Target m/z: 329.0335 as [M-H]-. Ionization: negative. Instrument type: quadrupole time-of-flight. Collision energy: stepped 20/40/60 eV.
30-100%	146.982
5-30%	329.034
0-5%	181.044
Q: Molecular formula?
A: C14H13ClF2N2OS
Q: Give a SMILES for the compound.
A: CCC(C)(NC(=O)c1ccc(Cl)c(F)c1F)c1nccs1
